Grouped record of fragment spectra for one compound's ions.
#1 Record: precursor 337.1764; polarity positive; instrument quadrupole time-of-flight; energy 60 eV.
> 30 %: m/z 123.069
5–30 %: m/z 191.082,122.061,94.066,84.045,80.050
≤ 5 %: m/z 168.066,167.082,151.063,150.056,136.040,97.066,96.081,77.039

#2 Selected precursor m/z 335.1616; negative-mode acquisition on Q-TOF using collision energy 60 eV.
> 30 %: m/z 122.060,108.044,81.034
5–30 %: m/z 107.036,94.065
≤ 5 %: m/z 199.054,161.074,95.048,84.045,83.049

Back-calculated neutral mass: 336.1691 from 337.1764 as [M+H]+, 336.1689 from 335.1616 as [M-H]-.
1. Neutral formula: C17H24N2O5
2. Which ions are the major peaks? from the [M-H]- precursor, 122.060 C7H8NO-; 108.044 C6H6NO-; 94.065 C6H8N-; 83.049 C5H7O-; 81.034 C5H5O-
3. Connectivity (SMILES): CCOC1CC(NC(=O)c2oc(C3CC3)nc2C)(C(=O)O)C1(C)C
